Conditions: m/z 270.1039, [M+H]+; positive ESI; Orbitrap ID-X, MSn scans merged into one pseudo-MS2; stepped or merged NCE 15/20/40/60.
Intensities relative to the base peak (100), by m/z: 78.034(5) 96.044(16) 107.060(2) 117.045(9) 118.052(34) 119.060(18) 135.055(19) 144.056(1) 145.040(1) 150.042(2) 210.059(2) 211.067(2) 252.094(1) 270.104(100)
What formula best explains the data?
C15H12FN3O
In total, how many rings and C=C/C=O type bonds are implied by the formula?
11
Structure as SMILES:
Cc1cc(F)ccc1NC(=O)c1ccc2nccn2c1
Assigned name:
N-(4-fluoro-2-methylphenyl)imidazo[1,2-a]pyridine-6-carboxamide
